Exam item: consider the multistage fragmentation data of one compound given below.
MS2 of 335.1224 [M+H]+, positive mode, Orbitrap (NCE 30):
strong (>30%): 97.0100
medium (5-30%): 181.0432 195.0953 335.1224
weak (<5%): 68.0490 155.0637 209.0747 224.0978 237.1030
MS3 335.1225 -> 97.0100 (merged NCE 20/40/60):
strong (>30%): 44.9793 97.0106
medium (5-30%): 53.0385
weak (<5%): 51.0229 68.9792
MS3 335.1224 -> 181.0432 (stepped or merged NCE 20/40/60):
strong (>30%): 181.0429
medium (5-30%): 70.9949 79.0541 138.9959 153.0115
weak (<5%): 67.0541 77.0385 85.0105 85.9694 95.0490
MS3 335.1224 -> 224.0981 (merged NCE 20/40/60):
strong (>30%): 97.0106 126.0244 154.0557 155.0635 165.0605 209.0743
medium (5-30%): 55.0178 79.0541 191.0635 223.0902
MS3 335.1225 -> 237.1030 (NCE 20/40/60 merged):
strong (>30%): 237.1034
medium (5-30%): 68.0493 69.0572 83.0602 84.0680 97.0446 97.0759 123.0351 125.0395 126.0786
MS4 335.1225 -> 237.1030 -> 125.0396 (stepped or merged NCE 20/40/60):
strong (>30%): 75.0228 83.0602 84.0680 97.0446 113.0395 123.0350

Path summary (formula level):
C17H20FN2O2S+ -(C12H15FN2O2)-> C5H5S+
C17H20FN2O2S+ -(C9H11FO)-> C8H9N2OS+
C17H20FN2O2S+ -(C6H4FO)-> C11H16N2OS+
C17H20FN2O2S+ -(C5H6S)-> C12H14FN2O2+ -(C5H8N2O)-> C7H6FO+
Q: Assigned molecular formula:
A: C17H19FN2O2S
Q: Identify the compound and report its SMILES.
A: C(c1ccsc1)N1CCC(NC(=O)COc2ccc(F)cc2)C1
